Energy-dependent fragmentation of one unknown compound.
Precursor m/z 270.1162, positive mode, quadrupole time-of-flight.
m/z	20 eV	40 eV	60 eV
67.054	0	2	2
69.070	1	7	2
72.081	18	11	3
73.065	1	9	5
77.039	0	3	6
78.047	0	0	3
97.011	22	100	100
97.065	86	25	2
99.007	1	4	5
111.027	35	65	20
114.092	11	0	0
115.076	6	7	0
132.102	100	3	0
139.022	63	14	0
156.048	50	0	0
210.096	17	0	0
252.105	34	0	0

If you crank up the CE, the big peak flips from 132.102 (C6H14NO2+) to 97.011 (C5H5S+).
- Which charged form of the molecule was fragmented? [M+H]+
- Which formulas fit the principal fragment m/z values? 252.105 C13H18NO2S+; 210.096 C11H16NOS+; 156.048 C7H10NOS+; 139.022 C7H7OS+; 132.102 C6H14NO2+; 114.092 C6H12NO+; 111.027 C6H7S+; 97.065 C6H9O+
- Determine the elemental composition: C13H19NO3S
- Compound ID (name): 3-methyl-3-[3-(thiophen-3-yl)propanamido]pentanoic acid
- Suggested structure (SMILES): CCC(C)(CC(=O)O)NC(=O)CCc1ccsc1
